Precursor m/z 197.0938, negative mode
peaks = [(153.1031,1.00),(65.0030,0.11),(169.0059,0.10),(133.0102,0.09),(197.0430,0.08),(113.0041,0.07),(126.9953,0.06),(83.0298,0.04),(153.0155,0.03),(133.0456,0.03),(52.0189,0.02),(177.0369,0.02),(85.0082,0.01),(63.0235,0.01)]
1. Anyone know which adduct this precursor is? [M-H]-
2. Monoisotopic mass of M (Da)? 198.1004
3. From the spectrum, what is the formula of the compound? C9H14N2O3
4. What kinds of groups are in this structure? carboxylic acid, lactam
5. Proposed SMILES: CC(C)CN1N=C(C(=O)O)CCC1=O
6. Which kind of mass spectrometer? Orbitrap ID-X, MSn scans merged into one pseudo-MS2
7. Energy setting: stepped or merged NCE 20/30/40/60
